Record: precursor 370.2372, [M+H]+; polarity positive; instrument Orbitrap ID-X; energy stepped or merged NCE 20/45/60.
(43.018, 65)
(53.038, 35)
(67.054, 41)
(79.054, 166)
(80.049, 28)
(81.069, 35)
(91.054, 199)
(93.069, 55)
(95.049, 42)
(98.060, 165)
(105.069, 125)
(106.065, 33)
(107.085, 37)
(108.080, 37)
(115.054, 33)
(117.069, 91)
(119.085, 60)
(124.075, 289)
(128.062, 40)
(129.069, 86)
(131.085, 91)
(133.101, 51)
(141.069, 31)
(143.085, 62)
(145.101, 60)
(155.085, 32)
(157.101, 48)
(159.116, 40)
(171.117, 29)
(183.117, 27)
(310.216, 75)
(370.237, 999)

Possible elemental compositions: C21H33F2NS (-0.7 ppm), C23H31NO3 (-1.3 ppm), C17H32N5O2P (+1.5 ppm), C16H31N7OS (-3.1 ppm), C18H34F3NOS (-3.8 ppm); 17 CHNOPSFCl formulas within 5 ppm. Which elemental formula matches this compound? C23H31NO3. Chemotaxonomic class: Steroid esters. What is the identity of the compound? Norgestimate. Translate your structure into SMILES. C12=CC(=NO)CCC1C1CCC3(CC)C(CCC3(C#C)OC(C)=O)C1CC2.
